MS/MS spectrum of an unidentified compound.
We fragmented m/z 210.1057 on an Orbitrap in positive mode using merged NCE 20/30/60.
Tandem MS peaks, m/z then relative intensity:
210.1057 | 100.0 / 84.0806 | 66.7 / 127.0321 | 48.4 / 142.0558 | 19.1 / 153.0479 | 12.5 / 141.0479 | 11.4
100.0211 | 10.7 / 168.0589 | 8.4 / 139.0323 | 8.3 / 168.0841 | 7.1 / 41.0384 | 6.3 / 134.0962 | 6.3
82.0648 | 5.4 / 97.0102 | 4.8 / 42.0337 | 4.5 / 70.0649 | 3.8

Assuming [M+H]+, subtracting the adduct gives 210.1057 - 1.0073 = 209.0984 Da for the neutral.
For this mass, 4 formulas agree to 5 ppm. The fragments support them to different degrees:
C9H17ClFNO +0.7 ppm, 63%
C10H15N3S -1.2 ppm, 100%
C8H17FNO2P +1.6 ppm, 60%
C10H15N3S explains m/z 142.0558 as C6H10N2S+, a fragment for which C9H17ClFNO has no subformula.
On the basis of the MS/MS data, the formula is C10H15N3S (-1.2 ppm; 5 rings and double bonds).
Product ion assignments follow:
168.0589 C7H10N3S+, loss of C3H6
153.0479 C7H9N2S+, loss of C3H7N
142.0558 C6H10N2S+, loss of C4H6N
141.0479 C6H9N2S+, loss of C4H7N
139.0323 C6H7N2S+, loss of C4H9N
127.0321 C5H7N2S+, loss of C5H9N
84.0806 C5H10N+, loss of C5H6N2S
Putative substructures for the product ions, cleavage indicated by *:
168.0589 *N1CCc2nc(N)sc2CC1
Any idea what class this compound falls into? Organoheterocyclic compounds > Azepines
The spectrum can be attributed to Talipexole, C10H15N3S, C=CCN1CCc2nc(N)sc2CC1.
